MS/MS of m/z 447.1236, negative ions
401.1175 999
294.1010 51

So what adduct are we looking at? [M+HCOO]-. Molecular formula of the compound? C20H22N2O5S. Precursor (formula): C21H23N2O7S-. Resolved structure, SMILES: CCCS(=O)(=O)N1CCCc2ccc(NC(=O)c3ccc4c(c3)OCO4)cc21. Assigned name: N-[1-(propane-1-sulfonyl)-1,2,3,4-tetrahydroquinolin-7-yl]-2H-1,3-benzodioxole-5-carboxamide. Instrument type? Orbitrap ID-X. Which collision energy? 20% (normalized).
